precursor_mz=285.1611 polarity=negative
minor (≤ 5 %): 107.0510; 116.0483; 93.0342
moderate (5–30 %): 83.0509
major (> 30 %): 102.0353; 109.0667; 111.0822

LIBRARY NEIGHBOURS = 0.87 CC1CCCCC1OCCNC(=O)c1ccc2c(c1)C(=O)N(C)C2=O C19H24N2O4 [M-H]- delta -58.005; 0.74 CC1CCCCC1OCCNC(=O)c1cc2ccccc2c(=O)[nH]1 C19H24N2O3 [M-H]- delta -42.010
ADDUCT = [M-H]-
FORMULA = C17H22N2O2
PRECURSOR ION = C17H21N2O2-
RDBE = 8
SMILES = CC1CCCCC1OCCNC(=O)c1ccc(C#N)cc1
INSTRUMENT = Bruker timsTOF Pro 2
COLLISION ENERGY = 60 eV
CCS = 176.2
